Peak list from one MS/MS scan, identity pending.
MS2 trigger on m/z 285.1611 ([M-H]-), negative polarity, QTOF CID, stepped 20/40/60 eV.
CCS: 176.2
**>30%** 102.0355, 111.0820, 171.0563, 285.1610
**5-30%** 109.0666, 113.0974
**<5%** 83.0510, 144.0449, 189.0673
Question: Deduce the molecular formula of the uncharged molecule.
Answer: C17H22N2O2
Question: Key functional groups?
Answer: amide; nitrile; benzene ring
Question: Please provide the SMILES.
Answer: CC1CCCCC1OCCNC(=O)c1ccc(C#N)cc1
